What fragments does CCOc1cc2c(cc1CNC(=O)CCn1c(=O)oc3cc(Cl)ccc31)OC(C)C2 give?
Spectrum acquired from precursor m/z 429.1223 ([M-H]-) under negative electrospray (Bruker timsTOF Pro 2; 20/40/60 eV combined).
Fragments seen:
167.9856 (100)
429.1221 (36)
196.0167 (13)
132.0083 (6)
260.1295 (4)
232.0969 (4)
Ion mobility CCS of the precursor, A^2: 208.3
